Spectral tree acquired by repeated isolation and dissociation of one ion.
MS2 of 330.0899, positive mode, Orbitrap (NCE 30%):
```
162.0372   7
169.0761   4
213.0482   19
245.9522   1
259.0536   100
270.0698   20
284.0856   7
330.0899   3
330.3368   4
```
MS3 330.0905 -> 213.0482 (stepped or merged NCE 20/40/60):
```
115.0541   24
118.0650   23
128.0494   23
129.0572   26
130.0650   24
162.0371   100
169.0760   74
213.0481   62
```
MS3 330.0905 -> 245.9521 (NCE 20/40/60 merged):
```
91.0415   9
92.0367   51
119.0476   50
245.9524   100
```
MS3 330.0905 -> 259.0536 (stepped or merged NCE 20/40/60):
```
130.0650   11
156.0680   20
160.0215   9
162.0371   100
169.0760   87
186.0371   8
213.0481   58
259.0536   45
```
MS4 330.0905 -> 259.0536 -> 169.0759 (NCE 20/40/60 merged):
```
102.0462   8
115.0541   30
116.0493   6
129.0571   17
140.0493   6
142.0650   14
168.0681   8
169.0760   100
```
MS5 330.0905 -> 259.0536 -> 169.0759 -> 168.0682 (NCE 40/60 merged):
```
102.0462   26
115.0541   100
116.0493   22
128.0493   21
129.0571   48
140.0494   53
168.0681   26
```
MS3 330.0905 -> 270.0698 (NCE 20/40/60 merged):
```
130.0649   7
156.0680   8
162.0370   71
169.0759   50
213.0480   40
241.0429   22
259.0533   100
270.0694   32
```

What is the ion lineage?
C16H16N3O3S+ -(C4H7NO3)-> C12H9N2S+
C16H16N3O3S+ -(C2H4O2)-> C14H12N3OS+
adduct	[M+H]+
formula	C16H15N3O3S
smiles	O(C)C(=O)CNC(=O)c1csc(-c2cc3ccccc3n2C)n1
